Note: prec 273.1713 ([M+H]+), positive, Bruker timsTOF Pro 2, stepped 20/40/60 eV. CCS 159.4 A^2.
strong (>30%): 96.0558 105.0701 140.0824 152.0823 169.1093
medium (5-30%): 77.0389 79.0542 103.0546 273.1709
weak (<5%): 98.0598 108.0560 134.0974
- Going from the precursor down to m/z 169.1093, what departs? C8H8
- Based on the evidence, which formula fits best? C15H20N4O
- Identify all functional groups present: secondary amine, benzene ring
- What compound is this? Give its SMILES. N(Cc1nnc2n1CCOCC2)C(C)c1ccccc1
